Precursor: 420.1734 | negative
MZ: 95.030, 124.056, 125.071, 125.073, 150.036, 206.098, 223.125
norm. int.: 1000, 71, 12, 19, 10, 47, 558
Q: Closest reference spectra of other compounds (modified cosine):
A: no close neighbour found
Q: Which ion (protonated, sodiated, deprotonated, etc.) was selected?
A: [M+HCOO]-
Q: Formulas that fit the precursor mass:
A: C20H23F2N3O2 (-1.7 ppm), C15H32ClFNO4P (+2.8 ppm), C15H29N5O2S2 (-2.9 ppm), C15H21N9O3 (-4.1 ppm), C10H27ClFN9OS (+5.4 ppm); 70 CHNOPSFCl formulas within 10 ppm
Q: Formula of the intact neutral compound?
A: C20H23F2N3O2
Q: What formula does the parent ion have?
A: C21H24F2N3O4-
Q: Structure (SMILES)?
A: CCCC(NC(=O)NCc1ccc(F)cc1)C(=O)NCc1ccc(F)cc1
Q: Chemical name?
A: N-[(4-fluorophenyl)methyl]-2-({[(4-fluorophenyl)methyl]carbamoyl}amino)pentanamide
Q: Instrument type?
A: Bruker timsTOF Pro 2
Q: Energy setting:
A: 60 eV
Q: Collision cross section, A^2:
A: 200.2
